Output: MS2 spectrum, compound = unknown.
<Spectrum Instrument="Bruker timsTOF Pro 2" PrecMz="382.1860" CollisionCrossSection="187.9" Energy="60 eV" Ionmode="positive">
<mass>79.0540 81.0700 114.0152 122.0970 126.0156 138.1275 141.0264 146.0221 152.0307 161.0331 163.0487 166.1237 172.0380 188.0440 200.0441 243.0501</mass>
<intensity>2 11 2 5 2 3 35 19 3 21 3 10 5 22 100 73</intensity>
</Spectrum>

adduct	[M+H]+
neutral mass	381.1776
precursor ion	C18H23F3N5O+
fragments	243.0501 C9H6F3N4O+, 200.0441 C8H5F3N3+, 188.0440 C7H5F3N3+, 166.1237 C10H16NO+, 81.0700 C6H9+
formula	C18H22F3N5O
rdbe	9
groups	urea; pyridine; pyrrolidine; trifluoromethyl
smiles	O=C(NCc1nnc2ccc(C(F)(F)F)cn12)N1CCCC12CCCCC2
